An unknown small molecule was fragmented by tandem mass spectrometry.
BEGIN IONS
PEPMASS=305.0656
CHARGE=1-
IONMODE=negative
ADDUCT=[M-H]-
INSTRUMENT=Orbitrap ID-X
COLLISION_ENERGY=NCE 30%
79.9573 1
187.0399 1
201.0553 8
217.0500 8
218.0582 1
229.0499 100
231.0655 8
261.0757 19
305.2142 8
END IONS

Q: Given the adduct [M-H]-, what is the neutral mass? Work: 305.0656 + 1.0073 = 306.0729 Da.
A 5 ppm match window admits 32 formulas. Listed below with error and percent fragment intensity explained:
C9H15N4O6P -0.1 ppm, 86%
C7H17F2N4O3PS +0.6 ppm, 87%
C10H15ClN4O5 -0.7 ppm, 99%
C15H14O7 -3.5 ppm, 99%
C7H16ClFN4O6 -4.5 ppm, 99%
Tied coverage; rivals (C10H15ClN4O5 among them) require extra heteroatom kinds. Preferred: C15H14O7, -3.5 ppm, RDBE 9.
Explained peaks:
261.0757 C14H13O5-, loss of carbon dioxide (CO2)
231.0655 C13H11O4-, loss of C2H2O3
229.0499 C13H9O4-, loss of C2H4O3
217.0500 C12H9O4-, loss of C3H4O3
201.0553 C12H9O3-, loss of C3H4O4
Substructures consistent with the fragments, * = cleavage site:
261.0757 *C(C=Cc1c(O)cc2cc(C)oc(=O)c2c1O)OC
231.0655 *C(*)C=Cc1c(O)cc2cc(C)oc(=O)c2c1O
229.0499 *C(*)C=Cc1c(O)cc2cc(C)oc(=O)c2c1O
217.0500 *C=Cc1c(O)cc2cc(C)oc(=O)c2c1O
Assign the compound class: Phenylpropanoids and polyketides / Isocoumarins and derivatives
ID: COC(C=Cc1c(O)cc2cc(C)oc(=O)c2c1O)C(=O)O  FORMULA: C15H14O7
